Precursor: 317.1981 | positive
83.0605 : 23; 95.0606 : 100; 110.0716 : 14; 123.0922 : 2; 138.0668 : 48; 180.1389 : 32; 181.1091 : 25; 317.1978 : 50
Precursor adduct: [M+H]+. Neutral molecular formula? C17H24N4O2. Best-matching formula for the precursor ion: C17H25N4O2+. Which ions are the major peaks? 181.1091 C8H13N4O+, 180.1389 C11H18NO+, 138.0668 C6H8N3O+, 110.0716 C5H8N3+, 95.0606 C5H7N2+, 83.0605 C4H7N2+. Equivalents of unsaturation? 8. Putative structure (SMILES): Cn1nccc1CNC(=O)NCCOc1ccccc1C(C)C. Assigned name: 3-[(1-methyl-1H-pyrazol-5-yl)methyl]-1-{2-[2-(propan-2-yl)phenoxy]ethyl}urea. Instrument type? Bruker timsTOF Pro 2. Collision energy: 20/40/60 eV combined. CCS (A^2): 174.5.
